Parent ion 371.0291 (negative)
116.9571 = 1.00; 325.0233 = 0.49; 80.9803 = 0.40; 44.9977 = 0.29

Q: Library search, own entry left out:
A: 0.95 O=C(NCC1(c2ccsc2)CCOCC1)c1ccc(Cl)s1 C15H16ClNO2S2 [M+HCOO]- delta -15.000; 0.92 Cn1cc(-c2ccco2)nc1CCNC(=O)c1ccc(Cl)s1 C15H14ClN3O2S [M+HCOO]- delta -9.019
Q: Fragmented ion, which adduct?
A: [M+HCOO]-
Q: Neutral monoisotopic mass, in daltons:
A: 326.0314
Q: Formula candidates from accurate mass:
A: C9H7ClF4N6O (+0.9 ppm), C14H15ClN2OS2 (-1.6 ppm), C15H16ClO2PS (+3.6 ppm); 59 CHNOPSFCl formulas within 5 ppm
Q: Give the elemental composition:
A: C14H15ClN2OS2
Q: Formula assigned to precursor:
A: C15H16ClN2O3S2-
Q: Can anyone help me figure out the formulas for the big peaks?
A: 325.0233 C14H14ClN2OS2-, 116.9571 C4H2ClS-, 80.9803 C4HS-
Q: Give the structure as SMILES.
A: O=C(NC1CCN(Cc2ccsc2)C1)c1ccc(Cl)s1
Q: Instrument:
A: Orbitrap ID-X, MSn scans merged into one pseudo-MS2
Q: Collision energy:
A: stepped or merged NCE 15/20/40/60
